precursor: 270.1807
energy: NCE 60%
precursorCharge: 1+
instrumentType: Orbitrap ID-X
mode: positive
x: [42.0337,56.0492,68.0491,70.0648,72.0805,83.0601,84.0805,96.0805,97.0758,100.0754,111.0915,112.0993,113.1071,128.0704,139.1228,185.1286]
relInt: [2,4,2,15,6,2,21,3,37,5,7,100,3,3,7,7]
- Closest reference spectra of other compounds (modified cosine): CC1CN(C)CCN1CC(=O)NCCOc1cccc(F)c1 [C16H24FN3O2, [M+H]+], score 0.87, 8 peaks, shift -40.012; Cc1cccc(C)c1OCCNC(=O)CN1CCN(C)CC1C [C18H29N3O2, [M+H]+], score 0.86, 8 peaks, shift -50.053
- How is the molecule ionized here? [M+H]+
- Formula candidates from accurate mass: C11H25F2N3S (-1.1 ppm), C7H24N7O2P (+1.9 ppm), C13H23N3O3 (-1.9 ppm), C13H26ClF2N (+4.6 ppm); 5 CHNOPSFCl formulas within 5 ppm
- Which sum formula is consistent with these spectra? C13H23N3O3
- State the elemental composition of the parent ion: C13H24N3O3+
- Major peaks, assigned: 112.0993 C6H12N2+; 97.0758 C5H9N2+; 84.0805 C5H10N+
- Compound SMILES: CC(C(=O)O)N1CCN(C(C)C(=O)NC2CC2)CC1
